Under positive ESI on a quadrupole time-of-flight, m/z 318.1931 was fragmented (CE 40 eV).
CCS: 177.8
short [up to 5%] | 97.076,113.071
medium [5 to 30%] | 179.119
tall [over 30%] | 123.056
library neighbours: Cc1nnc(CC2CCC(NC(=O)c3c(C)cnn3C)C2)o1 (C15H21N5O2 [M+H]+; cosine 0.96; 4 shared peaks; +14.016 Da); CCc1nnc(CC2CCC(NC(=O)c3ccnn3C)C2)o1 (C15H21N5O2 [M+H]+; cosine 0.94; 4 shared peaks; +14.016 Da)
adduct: [M+H]+
neutral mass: 317.1852
formula: C16H23N5O2
smiles: CCc1nnc(CC2CCC(NC(=O)c3c(C)cnn3C)C2)o1
